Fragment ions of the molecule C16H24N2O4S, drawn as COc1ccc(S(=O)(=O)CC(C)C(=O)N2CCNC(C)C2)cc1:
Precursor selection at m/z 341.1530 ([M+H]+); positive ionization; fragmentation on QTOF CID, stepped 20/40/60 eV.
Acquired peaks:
77.0390;2.2 101.1079;6.6 112.0760;2.3 123.0449;4.7 127.0219;6.4 155.0170;100.0 241.0539;5.9 341.1537;77.1
CCS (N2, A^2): 179.5
